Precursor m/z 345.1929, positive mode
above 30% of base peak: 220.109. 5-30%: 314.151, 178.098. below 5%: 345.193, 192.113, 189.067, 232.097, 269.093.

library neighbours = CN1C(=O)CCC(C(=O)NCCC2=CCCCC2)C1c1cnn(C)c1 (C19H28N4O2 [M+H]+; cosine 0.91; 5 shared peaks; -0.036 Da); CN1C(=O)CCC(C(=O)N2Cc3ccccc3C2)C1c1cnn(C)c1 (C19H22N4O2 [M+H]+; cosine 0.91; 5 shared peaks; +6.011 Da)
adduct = [M+H]+
candidate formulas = C11H24N10OS (+0.3 ppm), C9H26FN8O3P (+2.0 ppm), C18H24N4O3 (+2.3 ppm), C10H29ClN8OS (-5.0 ppm), C12H29ClN4O5 (+8.6 ppm); 41 CHNOPSFCl formulas within 10 ppm
formula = C18H24N4O3
smiles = Cn1cc(C2C(C(=O)N(CC)Cc3ccoc3)CCC(=O)N2C)cn1
instrument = Bruker timsTOF Pro 2
collision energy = 20 eV
ccs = 180.5
